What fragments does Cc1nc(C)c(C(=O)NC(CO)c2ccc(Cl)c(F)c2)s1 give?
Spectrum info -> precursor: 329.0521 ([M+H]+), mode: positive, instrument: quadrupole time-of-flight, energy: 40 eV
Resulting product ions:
* 70.995 <9>
* 73.011 <24>
* 112.022 <7> (C5H6NS+)
* 113.030 <12>
* 114.038 <100> (C5H8NS+)
* 140.017 <32>
* 157.044 <59>
* 158.018 <5> (C7H6ClFN+)
* 158.075 <2>
* 329.052 <5> (C14H15ClFN2O2S+)
CCS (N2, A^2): 180.3
